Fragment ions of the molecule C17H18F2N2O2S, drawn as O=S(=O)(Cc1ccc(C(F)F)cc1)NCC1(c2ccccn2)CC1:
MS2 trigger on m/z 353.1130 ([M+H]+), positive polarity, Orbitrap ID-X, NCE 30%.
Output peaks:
strong (>30%): 132.0807 [C9H10N+] 141.0511 [C8H7F2+]
medium (5-30%): 117.0572 [C8H7N+]
weak (<5%): 147.0914 [C9H11N2+] 176.0943 195.0586 [C9H11N2OS+] 211.0541 353.1140 [C17H19F2N2O2S+]
